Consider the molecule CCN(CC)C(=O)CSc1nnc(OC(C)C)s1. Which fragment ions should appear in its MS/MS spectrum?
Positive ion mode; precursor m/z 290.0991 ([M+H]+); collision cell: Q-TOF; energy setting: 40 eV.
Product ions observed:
[174.963,100],
[146.969,77],
[71.024,59],
[74.097,49],
[118.069,42],
[146.064,31],
[72.081,21],
[76.952,13],
[176.959,13],
[87.002,8]
